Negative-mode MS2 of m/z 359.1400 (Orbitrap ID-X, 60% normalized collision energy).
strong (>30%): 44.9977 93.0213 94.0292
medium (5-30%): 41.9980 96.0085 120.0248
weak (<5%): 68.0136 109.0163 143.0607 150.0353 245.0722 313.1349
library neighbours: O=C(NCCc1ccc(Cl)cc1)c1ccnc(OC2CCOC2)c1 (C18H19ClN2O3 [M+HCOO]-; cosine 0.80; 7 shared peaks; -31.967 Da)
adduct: [M+HCOO]-
candidate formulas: C13H19F5N2O (+0.1 ppm), C14H28Cl2O3 (+0.8 ppm), C11H24F2N4S2 (+2.4 ppm), C18H19FN2O2 (-4.0 ppm), C10H21ClF2N6O (-4.9 ppm); 21 CHNOPSFCl formulas within 5 ppm
formula: C18H19FN2O2
precursor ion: C19H20FN2O4-
diagnostic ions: 41.9980 = cyanate
smiles: O=C(NCc1ccc(F)cc1)c1ccnc(OC2CCCC2)c1
name: 2-(cyclopentyloxy)-N-(4-fluorobenzyl)isonicotinamide
